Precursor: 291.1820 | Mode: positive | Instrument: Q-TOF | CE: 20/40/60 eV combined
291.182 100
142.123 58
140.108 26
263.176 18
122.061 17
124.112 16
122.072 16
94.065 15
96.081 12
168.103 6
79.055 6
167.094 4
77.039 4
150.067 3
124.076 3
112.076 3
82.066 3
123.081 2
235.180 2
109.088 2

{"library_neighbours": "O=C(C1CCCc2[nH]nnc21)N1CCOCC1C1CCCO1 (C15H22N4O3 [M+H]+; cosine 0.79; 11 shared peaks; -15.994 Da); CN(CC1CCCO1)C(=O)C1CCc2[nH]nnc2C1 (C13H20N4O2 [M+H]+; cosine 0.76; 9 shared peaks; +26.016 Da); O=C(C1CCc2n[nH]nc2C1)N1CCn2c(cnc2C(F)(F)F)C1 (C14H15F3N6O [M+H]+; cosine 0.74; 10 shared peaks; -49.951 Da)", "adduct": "[M+H]+", "candidate_formulas": "C15H22N4O2 (+1.5 ppm), C15H30OS2 (+3.2 ppm), C13H27N2O3P (-4.2 ppm); 11 CHNOPSFCl formulas within 10 ppm", "formula": "C15H22N4O2", "smiles": "O=C(C1CCCc2[nH]nnc21)N1CCCC1C1CCCO1"}
